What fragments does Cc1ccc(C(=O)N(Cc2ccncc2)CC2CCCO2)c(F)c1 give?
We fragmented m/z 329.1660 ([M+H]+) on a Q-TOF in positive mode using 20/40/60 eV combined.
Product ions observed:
329.167  100;
192.127  42;
121.077  30;
107.061  25;
137.040  24;
80.050  12;
93.058  7;
109.045  7;
94.066  7;
243.094  2;
79.043  2;
104.050  2
